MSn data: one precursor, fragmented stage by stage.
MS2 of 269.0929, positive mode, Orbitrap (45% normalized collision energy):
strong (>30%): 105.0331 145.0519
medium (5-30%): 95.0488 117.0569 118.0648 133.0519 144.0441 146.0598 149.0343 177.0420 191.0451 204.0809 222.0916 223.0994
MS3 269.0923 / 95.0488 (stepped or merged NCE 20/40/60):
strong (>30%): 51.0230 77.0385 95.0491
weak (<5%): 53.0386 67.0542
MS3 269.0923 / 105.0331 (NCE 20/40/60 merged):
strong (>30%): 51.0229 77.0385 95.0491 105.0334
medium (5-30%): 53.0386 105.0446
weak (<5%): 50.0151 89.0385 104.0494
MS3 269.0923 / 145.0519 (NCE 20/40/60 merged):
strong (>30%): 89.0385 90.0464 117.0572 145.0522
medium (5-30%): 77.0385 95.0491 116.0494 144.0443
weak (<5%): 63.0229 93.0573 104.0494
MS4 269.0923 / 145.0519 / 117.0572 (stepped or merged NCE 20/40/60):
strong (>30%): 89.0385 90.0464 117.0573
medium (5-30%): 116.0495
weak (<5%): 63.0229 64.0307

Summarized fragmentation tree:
C15H13N2O3+, minus C8H8N2O2 gives C7H5O+
C15H13N2O3+, minus C6H6NO2 gives C9H7NO+, minus CO gives C8H7N+
ADDUCT	[M+H]+
FORMULA	C15H12N2O3
SMILES	O=C(C=CNc1cccc([N+](=O)[O-])c1)c1ccccc1
